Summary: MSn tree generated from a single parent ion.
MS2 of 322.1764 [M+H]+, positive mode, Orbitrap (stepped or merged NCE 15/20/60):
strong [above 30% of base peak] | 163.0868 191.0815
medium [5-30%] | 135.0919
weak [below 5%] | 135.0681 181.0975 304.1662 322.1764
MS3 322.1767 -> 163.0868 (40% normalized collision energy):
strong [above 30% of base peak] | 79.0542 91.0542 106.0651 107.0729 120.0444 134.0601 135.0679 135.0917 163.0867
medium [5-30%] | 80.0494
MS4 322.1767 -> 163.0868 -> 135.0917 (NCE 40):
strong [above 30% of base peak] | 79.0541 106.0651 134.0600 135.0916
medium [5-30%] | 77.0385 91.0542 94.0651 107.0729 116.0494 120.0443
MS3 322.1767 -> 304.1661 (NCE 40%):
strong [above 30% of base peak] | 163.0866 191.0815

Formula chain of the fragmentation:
C16H24N3O4+ -(C7H13NO3)-> C9H11N2O+ -(CO)-> C8H11N2+
C16H24N3O4+ -(H2O)-> C16H22N3O3+
{"formula": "C16H23N3O4", "smiles": "N(C(=O)Cn1nc2c(cc1=O)CCCC2)C(C(=O)O)C(C)CC"}
